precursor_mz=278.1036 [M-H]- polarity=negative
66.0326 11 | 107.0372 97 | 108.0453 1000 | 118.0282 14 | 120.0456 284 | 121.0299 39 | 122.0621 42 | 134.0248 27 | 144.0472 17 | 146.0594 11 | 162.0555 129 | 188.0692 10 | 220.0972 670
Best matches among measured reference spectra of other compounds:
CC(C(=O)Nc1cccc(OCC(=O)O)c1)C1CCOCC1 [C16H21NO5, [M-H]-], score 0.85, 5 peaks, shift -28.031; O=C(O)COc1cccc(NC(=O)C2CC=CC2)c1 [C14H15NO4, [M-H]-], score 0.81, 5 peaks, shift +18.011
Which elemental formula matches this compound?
C14H17NO5
Major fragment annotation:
220.0972 C12H14NO3-; 162.0555 C9H8NO2-; 122.0621 C7H8NO-; 121.0299 C7H5O2-; 120.0456 C7H6NO-; 108.0453 C6H6NO-
Functional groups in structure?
carboxylic acid; amide; methoxy; benzene ring
Which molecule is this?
2-[3-(3-methoxycyclobutaneamido)phenoxy]acetic acid
Structural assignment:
COC1CC(C(=O)Nc2cccc(OCC(=O)O)c2)C1
MS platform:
Bruker timsTOF Pro 2
Energy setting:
40 eV
CCS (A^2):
177.6
